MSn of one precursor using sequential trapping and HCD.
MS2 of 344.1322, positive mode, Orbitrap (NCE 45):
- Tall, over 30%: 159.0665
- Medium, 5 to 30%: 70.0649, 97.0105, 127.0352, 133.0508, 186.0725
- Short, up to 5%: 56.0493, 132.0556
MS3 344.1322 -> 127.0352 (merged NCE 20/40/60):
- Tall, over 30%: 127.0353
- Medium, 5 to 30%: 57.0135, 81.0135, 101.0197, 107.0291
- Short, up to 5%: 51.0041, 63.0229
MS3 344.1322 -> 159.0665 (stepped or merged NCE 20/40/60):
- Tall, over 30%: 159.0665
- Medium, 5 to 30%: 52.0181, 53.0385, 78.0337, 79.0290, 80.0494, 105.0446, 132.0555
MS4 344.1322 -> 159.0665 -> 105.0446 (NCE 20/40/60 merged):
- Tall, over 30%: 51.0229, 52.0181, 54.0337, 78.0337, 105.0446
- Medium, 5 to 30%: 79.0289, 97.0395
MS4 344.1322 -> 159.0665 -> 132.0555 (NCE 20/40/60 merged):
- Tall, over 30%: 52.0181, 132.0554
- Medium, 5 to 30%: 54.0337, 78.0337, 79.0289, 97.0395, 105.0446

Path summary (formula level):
C17H16F2N5O+ -(C10H11N5O)-> C7H5F2+
C17H16F2N5O+ -(C9H9F2NO)-> C8H7N4+ -(C2H2N2)-> C6H5N2+
C17H16F2N5O+ -(C9H9F2NO)-> C8H7N4+ -(CHN)-> C7H6N3+
Adduct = [M+H]+
Formula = C17H15F2N5O
Smiles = CN(C(=O)Cc1ccc(F)cc1F)C1CN(c2nccnc2C#N)C1
